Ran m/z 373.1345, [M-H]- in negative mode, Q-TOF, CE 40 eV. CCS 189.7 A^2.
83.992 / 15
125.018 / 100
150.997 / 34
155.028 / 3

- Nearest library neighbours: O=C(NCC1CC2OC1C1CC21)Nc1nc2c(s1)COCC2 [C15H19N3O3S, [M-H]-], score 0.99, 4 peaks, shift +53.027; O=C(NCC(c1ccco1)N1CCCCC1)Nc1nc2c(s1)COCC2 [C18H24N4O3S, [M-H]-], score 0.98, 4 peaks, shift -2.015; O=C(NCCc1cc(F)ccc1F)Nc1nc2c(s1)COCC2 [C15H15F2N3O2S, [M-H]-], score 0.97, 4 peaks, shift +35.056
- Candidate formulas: C18H28ClO4P (+1.1 ppm), C18H22N4O3S (+1.4 ppm), C10H27ClN8OS2 (-5.3 ppm), C11H19FN10O2S (+5.5 ppm), C18H27FO3S2 (+8.6 ppm); 102 CHNOPSFCl formulas within 10 ppm
- What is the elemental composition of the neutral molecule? C18H22N4O3S
- Assigned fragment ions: 155.028 C6H7N2OS-, 150.997 C6H3N2OS-, 125.018 C5H5N2S-, 83.992 C3H2NS-
- Putative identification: N,N-dimethyl-3-{2-[({4H,6H,7H-pyrano[4,3-d][1,3]thiazol-2-yl}carbamoyl)amino]ethyl}benzamide
- Enter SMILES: c1ccc(CCNC(=O)Nc2nc3c(s2)COCC3)cc1C(=O)N(C)C
